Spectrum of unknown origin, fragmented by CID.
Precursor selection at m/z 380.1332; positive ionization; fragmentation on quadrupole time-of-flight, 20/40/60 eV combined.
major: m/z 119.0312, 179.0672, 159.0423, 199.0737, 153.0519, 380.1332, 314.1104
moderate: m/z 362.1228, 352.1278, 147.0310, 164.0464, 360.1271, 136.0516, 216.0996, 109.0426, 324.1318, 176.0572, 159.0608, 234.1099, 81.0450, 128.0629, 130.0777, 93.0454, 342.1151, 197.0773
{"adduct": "[M+H]+", "formula": "C17H16F3N5O2", "smiles": "c1cc(C(F)(F)F)ccc1CC(CO)CNC(=O)c1ccc2[nH]nnc2n1"}
